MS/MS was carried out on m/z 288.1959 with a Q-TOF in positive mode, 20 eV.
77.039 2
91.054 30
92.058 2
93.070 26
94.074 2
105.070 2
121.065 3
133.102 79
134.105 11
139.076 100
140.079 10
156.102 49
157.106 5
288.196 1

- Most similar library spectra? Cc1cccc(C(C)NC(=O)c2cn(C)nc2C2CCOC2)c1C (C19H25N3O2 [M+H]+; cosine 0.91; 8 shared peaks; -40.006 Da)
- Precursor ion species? [M+H]+
- Candidate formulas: C18H25NO2 (+0.3 ppm), C11H25N7S (-2.1 ppm), C15H26FNO3 (-3.7 ppm), C11H22FN7O (+5.7 ppm), C14H21N7 (+9.7 ppm); 9 CHNOPSFCl formulas within 10 ppm
- State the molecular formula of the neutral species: C18H25NO2
- Neutral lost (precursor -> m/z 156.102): C10H12
- Structurally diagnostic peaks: 77.039 = phenyl
- Which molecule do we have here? N-(2-phenylbutan-2-yl)-6-oxaspiro[2.5]octane-1-carboxamide
- Deduced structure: CCC(C)(NC(=O)C1CC12CCOCC2)c1ccccc1
